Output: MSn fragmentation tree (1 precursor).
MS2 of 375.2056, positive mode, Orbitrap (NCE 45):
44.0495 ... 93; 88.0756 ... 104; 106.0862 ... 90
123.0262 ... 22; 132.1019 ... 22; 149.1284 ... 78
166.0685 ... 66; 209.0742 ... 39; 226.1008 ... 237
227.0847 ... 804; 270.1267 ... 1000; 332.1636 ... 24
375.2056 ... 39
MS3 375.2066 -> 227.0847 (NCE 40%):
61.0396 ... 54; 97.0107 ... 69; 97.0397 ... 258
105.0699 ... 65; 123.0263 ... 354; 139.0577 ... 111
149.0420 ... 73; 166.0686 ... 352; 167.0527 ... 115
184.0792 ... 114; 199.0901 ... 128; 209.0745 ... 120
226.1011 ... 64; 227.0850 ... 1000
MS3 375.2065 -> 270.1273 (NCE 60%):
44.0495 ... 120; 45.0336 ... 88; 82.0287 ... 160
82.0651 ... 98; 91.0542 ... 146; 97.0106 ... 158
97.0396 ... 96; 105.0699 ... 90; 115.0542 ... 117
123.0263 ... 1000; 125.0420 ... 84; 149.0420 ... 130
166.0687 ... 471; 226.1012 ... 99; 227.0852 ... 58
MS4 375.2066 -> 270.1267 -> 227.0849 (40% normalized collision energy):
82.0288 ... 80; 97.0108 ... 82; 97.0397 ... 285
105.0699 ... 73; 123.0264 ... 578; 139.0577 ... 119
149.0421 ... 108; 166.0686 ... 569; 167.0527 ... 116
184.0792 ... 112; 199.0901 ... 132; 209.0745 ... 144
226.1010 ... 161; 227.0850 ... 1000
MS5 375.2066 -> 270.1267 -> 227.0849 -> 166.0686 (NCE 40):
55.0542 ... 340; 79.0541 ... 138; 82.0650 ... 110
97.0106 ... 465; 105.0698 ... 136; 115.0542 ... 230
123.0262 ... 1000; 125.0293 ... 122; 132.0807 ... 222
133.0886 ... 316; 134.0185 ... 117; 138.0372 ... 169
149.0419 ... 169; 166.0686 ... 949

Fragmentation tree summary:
C16H31N4O4S+ -(C6H16N2O2)-> C10H15N2O2S+
C16H31N4O4S+ -(C4H11NO2)-> C12H20N3O2S+ -(C2H5N)-> C10H15N2O2S+ -(CH3NO2)-> C9H12NS+
Question: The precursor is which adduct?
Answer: [M+H]+
Question: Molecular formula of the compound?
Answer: C16H30N4O4S
Question: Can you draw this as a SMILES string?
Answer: NCCOCCOCCNC(=O)CCCCC1SCC2NC(=O)NC21
